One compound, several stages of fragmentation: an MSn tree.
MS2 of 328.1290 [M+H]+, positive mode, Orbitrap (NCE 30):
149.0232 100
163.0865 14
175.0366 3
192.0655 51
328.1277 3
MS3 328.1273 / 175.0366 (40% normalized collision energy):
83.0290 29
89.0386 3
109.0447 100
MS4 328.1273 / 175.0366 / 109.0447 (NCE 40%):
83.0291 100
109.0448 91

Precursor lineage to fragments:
C17H18N3O4+, minus C9H13O2 gives C8H5N3O2+
{"formula": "C17H17N3O4", "smiles": "O=C(NCCn1nc(C2CC2)ccc1=O)c1ccc2c(c1)OCO2"}
